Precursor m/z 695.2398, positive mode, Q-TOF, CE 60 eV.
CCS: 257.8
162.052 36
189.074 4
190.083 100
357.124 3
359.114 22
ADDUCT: [2M+Na]+
FORMULA: C15H20N4O3S
SMILES: CCc1cccc(S(=O)(=O)Nc2c(C(C)C)n[nH]c2C(N)=O)c1
